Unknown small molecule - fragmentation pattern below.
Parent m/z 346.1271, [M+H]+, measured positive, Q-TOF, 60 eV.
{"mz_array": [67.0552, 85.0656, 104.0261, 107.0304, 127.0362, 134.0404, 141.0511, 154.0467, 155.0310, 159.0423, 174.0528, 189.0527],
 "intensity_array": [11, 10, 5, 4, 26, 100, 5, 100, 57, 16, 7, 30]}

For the [M+H]+ case the neutral comes to 346.1271 - 1.0073 = 345.1198 Da.
67 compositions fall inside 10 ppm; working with C16H18F3NO4 (+3.0 ppm; RDBE 7).
Interpretation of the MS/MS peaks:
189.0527 C9H8F3O+, loss of C7H11NO3
159.0423 C8H6F3+, loss of C8H13NO4
154.0467 C8H6F2N+, loss of C8H13FO4
85.0656 C5H9O+, loss of C11H10F3NO3
67.0552 C5H7+, loss of C11H12F3NO4
Each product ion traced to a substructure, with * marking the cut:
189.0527 *C(=O)C(*)c1ccccc1C(F)(F)F
159.0423 *C(*)c1ccccc1C(F)(F)F
85.0656 *C1CCOCC1
Formula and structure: C16H18F3NO4; COC(=O)C(NC(=O)C1CCOCC1)c1ccccc1C(F)(F)F
